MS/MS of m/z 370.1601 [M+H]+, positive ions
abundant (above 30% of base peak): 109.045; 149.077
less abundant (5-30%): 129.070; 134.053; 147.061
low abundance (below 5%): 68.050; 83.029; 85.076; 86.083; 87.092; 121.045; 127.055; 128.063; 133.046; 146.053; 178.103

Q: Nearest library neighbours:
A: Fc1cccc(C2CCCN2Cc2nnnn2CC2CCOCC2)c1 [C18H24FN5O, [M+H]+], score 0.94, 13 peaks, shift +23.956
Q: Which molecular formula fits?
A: C17H24FN3O3S
Q: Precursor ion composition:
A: C17H25FN3O3S+
Q: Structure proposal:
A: CS(=O)(=O)N1CCN(C(=O)CN2CCCC2c2ccc(F)cc2)CC1
Q: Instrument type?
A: Bruker timsTOF Pro 2
Q: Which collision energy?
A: 60 eV
Q: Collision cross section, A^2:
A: 180.0
